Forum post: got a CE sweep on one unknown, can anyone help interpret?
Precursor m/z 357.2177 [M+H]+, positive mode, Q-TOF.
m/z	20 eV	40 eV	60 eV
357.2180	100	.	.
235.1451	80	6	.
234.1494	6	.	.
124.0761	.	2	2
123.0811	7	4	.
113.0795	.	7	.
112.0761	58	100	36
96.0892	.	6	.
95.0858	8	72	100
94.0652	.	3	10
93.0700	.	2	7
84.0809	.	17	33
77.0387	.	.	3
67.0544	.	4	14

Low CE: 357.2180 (C21H29N2O3+) most intense. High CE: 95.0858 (C7H11+) most intense.
Molecular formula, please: C21H28N2O3
Compound: 1-{bicyclo[2.2.1]heptane-2-carbonyl}-N-(2-methoxyphenyl)piperidine-4-carboxamide
Predicted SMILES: c1cccc(OC)c1NC(=O)C1CCN(C(=O)C2CC3CCC2C3)CC1
